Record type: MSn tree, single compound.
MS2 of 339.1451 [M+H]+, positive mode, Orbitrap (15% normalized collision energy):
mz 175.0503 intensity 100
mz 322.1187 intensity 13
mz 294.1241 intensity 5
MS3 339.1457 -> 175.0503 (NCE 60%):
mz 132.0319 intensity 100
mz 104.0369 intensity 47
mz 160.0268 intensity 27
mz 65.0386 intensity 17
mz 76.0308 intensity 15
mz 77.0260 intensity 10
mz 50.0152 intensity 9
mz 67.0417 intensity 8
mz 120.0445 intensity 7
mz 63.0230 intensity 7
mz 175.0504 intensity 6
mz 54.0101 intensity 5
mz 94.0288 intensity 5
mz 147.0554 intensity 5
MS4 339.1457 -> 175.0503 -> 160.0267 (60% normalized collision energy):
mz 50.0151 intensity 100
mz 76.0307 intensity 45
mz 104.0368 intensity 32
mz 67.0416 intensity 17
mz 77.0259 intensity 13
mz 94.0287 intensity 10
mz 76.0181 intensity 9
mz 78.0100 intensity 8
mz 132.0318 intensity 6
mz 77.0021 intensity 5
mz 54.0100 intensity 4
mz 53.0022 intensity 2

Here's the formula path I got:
C18H19N4O3+ -(C9H12N2O)-> C9H7N2O2+ -(CH3)-> C8H4N2O2+
Q: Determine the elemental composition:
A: C18H18N4O3
Q: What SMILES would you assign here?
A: COc1ccn2ncc(C(=O)NC(Cc3ccccc3)C(N)=O)c2c1
